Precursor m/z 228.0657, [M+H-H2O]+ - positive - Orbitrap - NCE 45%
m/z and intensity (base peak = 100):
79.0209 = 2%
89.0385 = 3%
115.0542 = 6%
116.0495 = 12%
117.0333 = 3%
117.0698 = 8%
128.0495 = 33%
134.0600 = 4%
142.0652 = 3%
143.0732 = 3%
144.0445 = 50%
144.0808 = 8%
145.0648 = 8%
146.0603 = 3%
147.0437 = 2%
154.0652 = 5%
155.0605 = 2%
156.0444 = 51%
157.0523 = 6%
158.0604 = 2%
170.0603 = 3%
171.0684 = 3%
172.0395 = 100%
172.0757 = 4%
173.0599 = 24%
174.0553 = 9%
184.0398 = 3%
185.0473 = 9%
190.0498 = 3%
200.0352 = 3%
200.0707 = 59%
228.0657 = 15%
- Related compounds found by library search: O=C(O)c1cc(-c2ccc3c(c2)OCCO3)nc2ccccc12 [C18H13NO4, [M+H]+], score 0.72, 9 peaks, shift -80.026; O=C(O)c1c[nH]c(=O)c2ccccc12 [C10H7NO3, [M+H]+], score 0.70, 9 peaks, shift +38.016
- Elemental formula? C13H11NO4
- What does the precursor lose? CO (carbon monoxide) to 200.0707
- SMILES: O=C(O)c1c[nH]cc1-c1ccc2c(c1)OCCO2
